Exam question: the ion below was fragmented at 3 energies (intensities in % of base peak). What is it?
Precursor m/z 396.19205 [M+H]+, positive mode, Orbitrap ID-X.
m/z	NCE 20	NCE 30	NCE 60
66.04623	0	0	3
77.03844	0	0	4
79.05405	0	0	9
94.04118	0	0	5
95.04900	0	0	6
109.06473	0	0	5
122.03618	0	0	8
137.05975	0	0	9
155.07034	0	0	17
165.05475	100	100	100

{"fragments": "165.05475 C9H9O3+", "formula": "C22H25N3O4", "smiles": "COc1ccc(C(=O)N2CCN(c3ccc4c(c3)CCC(=O)N4)CC2)cc1OC", "name": "vesnarinone"}
